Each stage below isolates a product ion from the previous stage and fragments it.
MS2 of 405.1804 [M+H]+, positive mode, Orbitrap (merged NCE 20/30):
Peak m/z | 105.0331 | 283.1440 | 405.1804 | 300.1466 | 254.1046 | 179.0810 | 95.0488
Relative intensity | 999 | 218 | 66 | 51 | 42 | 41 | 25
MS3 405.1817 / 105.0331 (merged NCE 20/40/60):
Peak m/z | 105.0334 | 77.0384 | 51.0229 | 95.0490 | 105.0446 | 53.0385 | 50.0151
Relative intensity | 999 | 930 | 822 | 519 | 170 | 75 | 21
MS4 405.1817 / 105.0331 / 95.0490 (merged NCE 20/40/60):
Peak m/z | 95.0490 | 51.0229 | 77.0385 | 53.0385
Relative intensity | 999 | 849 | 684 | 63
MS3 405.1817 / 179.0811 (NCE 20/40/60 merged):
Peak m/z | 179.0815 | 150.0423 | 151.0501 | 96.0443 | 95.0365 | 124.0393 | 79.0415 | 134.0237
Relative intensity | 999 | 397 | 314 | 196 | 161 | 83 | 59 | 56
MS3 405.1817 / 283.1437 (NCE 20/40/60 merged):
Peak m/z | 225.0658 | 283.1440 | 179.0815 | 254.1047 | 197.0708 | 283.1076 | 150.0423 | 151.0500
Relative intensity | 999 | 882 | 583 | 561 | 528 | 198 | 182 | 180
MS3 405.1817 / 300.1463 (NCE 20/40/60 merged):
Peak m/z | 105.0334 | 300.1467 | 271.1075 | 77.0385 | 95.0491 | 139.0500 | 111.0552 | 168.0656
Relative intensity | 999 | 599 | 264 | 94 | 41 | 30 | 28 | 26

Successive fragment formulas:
C24H25N2O4+, minus C17H20N2O3 gives C7H5O+
C24H25N2O4+, minus C7H6O2 gives C17H19N2O2+
C24H25N2O4+, minus C7H5O gives C17H20N2O3+
Formula: C24H24N2O4
Smiles: CCOc1cc(NC(=O)c2ccccc2)c(OCC)cc1NC(=O)c1ccccc1
